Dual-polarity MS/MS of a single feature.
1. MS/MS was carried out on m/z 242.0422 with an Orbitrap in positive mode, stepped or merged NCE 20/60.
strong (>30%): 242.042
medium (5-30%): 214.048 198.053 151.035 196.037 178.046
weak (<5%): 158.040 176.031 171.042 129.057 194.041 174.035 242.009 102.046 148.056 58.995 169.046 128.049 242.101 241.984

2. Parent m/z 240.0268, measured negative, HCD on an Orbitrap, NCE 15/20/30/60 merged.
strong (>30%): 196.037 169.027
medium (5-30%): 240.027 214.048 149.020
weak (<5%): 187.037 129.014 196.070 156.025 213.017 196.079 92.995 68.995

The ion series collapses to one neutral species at 241.0349 from 242.0422 as [M+H]+, 241.0341 from 240.0268 as [M-H]-.
Question: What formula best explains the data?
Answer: C11H6F3NO2
Question: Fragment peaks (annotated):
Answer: from the [M-H]- precursor, 196.037 C10H5F3N-
Question: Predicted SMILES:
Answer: O=C(O)c1cncc2c(C(F)(F)F)cccc12
